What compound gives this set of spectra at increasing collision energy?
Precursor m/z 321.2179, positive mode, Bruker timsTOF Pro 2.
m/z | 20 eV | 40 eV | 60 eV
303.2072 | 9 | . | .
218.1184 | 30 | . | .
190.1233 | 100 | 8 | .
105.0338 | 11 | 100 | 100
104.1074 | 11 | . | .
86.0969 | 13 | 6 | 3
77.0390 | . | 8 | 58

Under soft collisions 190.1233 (C12H16NO+) leads; under hard collisions 105.0338 (C7H5O+) leads.
{"adduct": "[M+H]+", "formula": "C18H28N2O3", "smiles": "CCC(C)C(NC(=O)c1ccccc1)C(=O)NCC(C)(O)CC"}
